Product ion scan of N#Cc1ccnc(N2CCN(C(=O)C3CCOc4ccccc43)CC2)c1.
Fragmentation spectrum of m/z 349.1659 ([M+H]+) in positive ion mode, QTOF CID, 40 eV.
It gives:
S (above 30% of base peak): 146.072 [C8H8N3+], 133.065 [C9H9O+], 105.070 [C8H9+]
M (5-30%): 189.114 [C10H13N4+]
W (below 5%): 172.088 [C10H10N3+], 103.055 [C8H7+], 79.054 [C6H7+], 77.039 [C6H5+]
